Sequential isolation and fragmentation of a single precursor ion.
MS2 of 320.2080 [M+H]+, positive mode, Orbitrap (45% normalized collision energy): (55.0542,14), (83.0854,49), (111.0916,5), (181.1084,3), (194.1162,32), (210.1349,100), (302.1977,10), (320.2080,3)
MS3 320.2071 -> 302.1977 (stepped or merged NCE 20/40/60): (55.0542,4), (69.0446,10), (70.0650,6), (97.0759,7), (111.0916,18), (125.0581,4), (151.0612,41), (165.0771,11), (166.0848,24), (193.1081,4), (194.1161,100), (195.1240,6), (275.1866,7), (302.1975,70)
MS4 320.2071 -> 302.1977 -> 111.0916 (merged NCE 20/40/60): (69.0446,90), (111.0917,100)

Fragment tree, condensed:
C16H26N5O2+ -(H2O)-> C16H24N5O+
- Molecular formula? C16H25N5O2
- Structure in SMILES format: COc1nc(CNC(=O)C2CCCCC2)nc(N2CCCC2)n1
